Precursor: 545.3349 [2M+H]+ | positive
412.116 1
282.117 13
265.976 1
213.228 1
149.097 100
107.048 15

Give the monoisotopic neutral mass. 272.1637
Q: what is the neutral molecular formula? C15H20N4O
What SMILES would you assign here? CC(C)Oc1ccccc1CN1CC(n2ccnn2)C1
Compound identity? 1-(1-{[2-(propan-2-yloxy)phenyl]methyl}azetidin-3-yl)-1H-1,2,3-triazole
MS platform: Bruker timsTOF Pro 2
Which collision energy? 40 eV
CCS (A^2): 229.6
